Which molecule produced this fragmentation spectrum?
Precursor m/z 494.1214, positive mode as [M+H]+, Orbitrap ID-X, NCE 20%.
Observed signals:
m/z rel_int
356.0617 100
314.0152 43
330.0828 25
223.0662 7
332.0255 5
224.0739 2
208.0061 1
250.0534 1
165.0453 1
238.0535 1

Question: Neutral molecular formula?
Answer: C22H24FN3O5S2
Question: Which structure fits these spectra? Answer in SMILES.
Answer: CCCS(=O)(=O)c1c(S(=O)(=O)CCC)c2ccccn2c1C(=O)NN=Cc1cccc(F)c1
